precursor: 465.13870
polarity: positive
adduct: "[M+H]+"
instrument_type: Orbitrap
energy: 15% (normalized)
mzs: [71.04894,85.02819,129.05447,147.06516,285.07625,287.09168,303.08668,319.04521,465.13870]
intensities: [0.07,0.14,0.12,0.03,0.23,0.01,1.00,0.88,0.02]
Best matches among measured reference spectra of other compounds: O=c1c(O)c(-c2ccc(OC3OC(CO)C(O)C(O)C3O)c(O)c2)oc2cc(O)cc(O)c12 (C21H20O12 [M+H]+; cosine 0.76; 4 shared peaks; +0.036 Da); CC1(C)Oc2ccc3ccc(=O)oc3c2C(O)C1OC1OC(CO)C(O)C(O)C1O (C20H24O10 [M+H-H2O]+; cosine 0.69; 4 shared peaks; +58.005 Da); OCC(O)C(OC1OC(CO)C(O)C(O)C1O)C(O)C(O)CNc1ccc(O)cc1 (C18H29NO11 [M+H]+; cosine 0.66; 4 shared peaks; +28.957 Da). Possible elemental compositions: C27H17F5N2 (+0.5 ppm), C22H24O11 (-0.9 ppm), C18H35Cl2O5PS (-1.2 ppm), C24H24ClF3N2S (+2.9 ppm), C34H21Cl (-3.8 ppm); 177 CHNOPSFCl formulas within 5 ppm. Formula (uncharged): C22H24O11. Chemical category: Organic oxygen compounds > Organooxygen compounds > Carbohydrates and carbohydrate conjugates. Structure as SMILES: COc1cc(O)c2c(=O)cc(C3(O)C=CC(OC4OC(CO)C(O)C(O)C4O)C=C3)oc2c1.
